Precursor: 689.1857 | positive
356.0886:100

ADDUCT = [2M+Na]+
FORMULA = C15H15F4NO3
INSTRUMENT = Bruker timsTOF Pro 2
COLLISION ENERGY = 40 eV
CCS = 225.3
